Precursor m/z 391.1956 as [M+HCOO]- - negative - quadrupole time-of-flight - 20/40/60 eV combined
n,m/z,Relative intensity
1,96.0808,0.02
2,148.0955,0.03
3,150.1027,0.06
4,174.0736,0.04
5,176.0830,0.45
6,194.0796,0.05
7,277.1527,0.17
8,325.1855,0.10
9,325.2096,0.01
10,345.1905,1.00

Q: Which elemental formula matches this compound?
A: C16H25F3N4O
Q: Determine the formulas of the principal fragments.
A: 345.1905 C16H24F3N4O-; 176.0830 C9H10N3O-; 150.1027 C8H12N3-
Q: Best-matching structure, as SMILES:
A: CC(C)(C)CC(NC(=O)N1CCCCC1c1cn[nH]c1)C(F)(F)F
